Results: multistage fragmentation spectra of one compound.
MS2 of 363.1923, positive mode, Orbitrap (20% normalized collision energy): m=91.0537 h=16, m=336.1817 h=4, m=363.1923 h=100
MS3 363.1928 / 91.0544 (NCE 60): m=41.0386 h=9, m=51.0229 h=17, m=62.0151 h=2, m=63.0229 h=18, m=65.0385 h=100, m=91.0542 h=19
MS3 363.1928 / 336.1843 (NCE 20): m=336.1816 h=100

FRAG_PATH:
C20H23N6O+, minus C13H16N6O gives C7H7+
C20H23N6O+, minus CHN gives C19H22N5O+
{"adduct": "[M+H]+", "formula": "C20H22N6O", "smiles": "O=C1CC(CNc2ncnc3c2ncn3C2CC2)CN1Cc1ccccc1"}
